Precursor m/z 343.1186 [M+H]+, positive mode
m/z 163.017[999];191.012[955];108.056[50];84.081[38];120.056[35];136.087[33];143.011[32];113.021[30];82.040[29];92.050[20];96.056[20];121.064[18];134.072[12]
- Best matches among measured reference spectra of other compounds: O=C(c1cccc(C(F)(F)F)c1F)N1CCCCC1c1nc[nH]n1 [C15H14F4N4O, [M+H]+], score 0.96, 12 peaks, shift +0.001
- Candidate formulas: C15H14F4N4O (+2.8 ppm), C15H17F3N4S (-3.7 ppm), C13H19FN6S2 (+4.8 ppm), C12H15FN6O5 (+7.4 ppm); 79 CHNOPSFCl formulas within 10 ppm
- From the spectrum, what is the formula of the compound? C15H14F4N4O
- What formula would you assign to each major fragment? 191.012 C8H3F4O+; 163.017 C7H3F4+; 120.056 C6H6N3+; 108.056 C5H6N3+; 84.081 C5H10N+
- Can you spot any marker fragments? 84.081 = tetrahydropyridinium (piperidine type)
- Structure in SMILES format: O=C(c1cc(C(F)(F)F)ccc1F)N1CCCCC1c1nc[nH]n1
- Which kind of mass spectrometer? Bruker timsTOF Pro 2
- Energy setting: 60 eV
- Collision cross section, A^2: 176.4
